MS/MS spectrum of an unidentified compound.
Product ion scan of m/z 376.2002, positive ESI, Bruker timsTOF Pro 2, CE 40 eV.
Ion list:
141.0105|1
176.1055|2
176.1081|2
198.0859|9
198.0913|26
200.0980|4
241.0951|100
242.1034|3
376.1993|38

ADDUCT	[M+Na]+
FORMULA	C21H27N3O2
SMILES	CC(C)C(=O)Nc1ccc(CNC(=O)N(C)C(C)c2ccccc2)cc1
NAME	2-methyl-N-[4-({[methyl(1-phenylethyl)carbamoyl]amino}methyl)phenyl]propanamide
